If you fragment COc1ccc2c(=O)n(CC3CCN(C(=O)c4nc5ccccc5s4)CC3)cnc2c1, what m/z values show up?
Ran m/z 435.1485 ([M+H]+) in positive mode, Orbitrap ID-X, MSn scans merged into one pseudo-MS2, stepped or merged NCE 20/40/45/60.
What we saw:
180.0113(1000) / 435.1482(783) = C23H23N4O3S+ / 259.0900(658) = C14H15N2OS+ / 134.0058(330) = C7H4NS+ / 177.0659(233) = C9H9N2O2+
90.0337(150) = C6H4N+ / 152.0164(102) / 134.0474(90) = C7H6N2O+
